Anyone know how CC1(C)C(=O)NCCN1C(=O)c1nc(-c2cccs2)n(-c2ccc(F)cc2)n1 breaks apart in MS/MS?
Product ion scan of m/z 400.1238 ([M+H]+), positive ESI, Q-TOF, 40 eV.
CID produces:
mz = [112.0762,135.0360,271.0456,272.0307,289.0562,290.0428,314.0873,315.0732];
I = [40,4,47,73,6,7,68,100];
assignment = ["C6H10NO+","","C13H8FN4S+","C13H7FN3OS+","C13H10FN4OS+","","C15H13FN5S+","C15H12FN4OS+"]
Collision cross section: 198.0
